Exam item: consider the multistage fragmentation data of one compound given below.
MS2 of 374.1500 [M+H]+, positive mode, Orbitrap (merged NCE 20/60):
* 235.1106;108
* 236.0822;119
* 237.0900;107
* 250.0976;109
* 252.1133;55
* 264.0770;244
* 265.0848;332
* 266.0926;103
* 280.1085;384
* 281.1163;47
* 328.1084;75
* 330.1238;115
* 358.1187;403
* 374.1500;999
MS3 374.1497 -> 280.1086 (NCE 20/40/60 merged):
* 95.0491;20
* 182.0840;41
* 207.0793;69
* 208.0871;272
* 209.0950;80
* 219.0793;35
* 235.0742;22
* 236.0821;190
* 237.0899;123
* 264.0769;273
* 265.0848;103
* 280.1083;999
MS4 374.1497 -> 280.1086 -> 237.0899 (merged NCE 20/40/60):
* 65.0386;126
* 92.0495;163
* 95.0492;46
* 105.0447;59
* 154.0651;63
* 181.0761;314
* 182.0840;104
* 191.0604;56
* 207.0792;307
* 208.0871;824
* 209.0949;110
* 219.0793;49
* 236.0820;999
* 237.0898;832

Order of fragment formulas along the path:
C22H20N3O3+ -(C6H6O)-> C16H14N3O2+
1. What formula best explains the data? C22H19N3O3
2. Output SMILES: COc1cc2ncnc(Nc3ccc(Oc4ccccc4)cc3)c2cc1OC
